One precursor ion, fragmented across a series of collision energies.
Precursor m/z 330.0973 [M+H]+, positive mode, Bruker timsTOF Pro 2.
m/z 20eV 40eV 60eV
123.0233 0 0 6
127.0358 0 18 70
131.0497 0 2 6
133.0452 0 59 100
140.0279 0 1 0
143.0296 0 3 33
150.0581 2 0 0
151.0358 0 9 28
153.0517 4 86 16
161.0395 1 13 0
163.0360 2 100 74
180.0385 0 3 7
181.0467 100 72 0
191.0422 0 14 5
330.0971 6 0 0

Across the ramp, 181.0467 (C10H7F2O+) is the base peak at the low end and 133.0452 (C9H6F+) at the high end.
Q: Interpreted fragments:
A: 181.0467 C10H7F2O+; 163.0360 C10H5F2+; 161.0395 C10H6FO+; 153.0517 C9H7F2+; 151.0358 C9H5F2+; 143.0296 C10H4F+; 133.0452 C9H6F+; 127.0358 C7H5F2+
Q: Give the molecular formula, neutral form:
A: C15H17F2NO3S
Q: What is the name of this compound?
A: 2-(2,3-difluorophenyl)-N-(3-methyl-1,1-dioxo-1lambda6-thiolan-3-yl)cyclopropane-1-carboxamide
Q: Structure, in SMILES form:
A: CC1(NC(=O)C2CC2c2cccc(F)c2F)CCS(=O)(=O)C1
